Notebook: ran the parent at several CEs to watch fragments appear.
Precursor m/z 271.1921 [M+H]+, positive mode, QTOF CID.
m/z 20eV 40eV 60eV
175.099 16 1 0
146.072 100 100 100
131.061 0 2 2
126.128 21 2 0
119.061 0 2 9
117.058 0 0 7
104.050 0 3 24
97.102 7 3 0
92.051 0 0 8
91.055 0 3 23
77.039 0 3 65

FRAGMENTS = 175.099 C9H11N4+; 146.072 C8H8N3+; 126.128 C8H16N+; 91.055 C7H7+; 77.039 C6H5+
FORMULA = C16H22N4
SMILES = CCC(NCc1nncn1-c1ccccc1)C1CCC1
